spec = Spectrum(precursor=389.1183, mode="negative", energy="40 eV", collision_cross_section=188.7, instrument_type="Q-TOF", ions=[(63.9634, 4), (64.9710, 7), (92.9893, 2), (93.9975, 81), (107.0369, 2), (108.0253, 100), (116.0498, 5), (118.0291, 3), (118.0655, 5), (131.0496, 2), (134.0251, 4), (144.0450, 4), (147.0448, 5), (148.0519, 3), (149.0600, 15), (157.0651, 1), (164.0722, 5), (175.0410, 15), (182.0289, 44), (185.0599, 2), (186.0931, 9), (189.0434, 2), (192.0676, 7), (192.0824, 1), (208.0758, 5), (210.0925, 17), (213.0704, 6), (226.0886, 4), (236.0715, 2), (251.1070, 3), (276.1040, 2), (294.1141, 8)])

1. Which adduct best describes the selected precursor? [M-H]-
2. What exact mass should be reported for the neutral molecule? 390.1249
3. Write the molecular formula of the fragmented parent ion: C19H21N2O5S-
4. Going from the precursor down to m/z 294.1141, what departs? CH5NO2S
5. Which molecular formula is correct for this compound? C19H22N2O5S
6. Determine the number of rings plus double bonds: 10
7. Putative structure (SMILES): CNS(=O)(=O)Cc1ccccc1CNC(=O)C1Oc2ccccc2OC1C
